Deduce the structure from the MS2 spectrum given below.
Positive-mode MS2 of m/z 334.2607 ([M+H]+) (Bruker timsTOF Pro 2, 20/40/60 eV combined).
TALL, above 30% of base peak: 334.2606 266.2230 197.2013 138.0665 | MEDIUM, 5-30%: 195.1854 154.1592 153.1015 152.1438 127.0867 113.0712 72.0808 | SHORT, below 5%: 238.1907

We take [M+H]+, so the intact neutral weighs 334.2607 - 1.0073 = 333.2534 Da.
My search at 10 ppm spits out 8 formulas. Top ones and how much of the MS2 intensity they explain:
C18H31N5O +1.7 ppm, 100%
C15H32FN5O2 -1.7 ppm, 50%
C16H36N3O2P -3.3 ppm, 50%
Best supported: C18H31N5O, mass error +1.7 ppm, RDBE 6.
Peak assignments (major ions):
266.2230 C15H28N3O+, loss of C3H4N2
197.2013 C12H25N2+, loss of C6H7N3O
154.1592 C10H20N+, loss of C8H12N4O
138.0665 C6H8N3O+, loss of C12H24N2
127.0867 C6H11N2O+, loss of C12H21N3
Bond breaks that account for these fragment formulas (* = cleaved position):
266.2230 *CCNC(=O)N1CCCN(CC2CCCCC2)CC1
197.2013 *N1CCCN(CC2CCCCC2)CC1
138.0665 *C(=O)NCCn1ccnc1
127.0867 *C(=O)N1CCCN(*)CC1
Best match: 4-(cyclohexylmethyl)-N-[2-(1H-imidazol-1-yl)ethyl]-1,4-diazepane-1-carboxamide (C18H31N5O), SMILES O=C(NCCn1ccnc1)N1CCCN(CC2CCCCC2)CC1
